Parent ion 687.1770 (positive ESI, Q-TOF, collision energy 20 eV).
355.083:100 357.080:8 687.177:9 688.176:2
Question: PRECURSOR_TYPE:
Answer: [2M+Na]+
Question: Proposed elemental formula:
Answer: C17H17ClN2O3
